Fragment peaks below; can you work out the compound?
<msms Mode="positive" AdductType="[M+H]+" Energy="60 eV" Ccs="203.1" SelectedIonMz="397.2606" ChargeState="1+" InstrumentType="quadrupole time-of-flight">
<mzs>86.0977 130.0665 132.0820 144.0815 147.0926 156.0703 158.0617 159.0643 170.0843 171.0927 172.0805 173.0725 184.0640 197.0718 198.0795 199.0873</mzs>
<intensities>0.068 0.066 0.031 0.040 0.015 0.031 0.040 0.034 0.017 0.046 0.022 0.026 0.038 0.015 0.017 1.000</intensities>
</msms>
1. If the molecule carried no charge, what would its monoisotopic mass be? 396.2525
2. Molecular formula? C23H32N4O2
3. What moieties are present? amide, tertiary amine, benzene ring, piperidine, pyrazole
4. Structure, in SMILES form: Cc1ccccc1-n1ncc(C(=O)NCC2(N3CCCCC3)CCOCC2)c1C
